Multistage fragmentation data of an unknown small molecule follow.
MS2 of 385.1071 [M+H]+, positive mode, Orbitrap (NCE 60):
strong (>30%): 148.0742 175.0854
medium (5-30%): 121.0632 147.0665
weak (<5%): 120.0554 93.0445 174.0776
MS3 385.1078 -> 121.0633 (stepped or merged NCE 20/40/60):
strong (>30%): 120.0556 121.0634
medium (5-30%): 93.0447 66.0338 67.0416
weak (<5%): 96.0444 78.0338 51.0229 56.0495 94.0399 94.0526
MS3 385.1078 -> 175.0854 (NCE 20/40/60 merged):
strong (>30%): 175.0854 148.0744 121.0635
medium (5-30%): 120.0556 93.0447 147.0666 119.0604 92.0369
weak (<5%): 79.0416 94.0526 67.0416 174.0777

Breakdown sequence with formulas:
C17H17N6O3S+ -(C9H8NO3S)-> C8H9N5+
Which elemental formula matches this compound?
C17H16N6O3S
Top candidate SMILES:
Cn1cnnc1-c1cncc(NS(=O)(=O)c2ccc3c(c2)CCC(=O)N3)c1
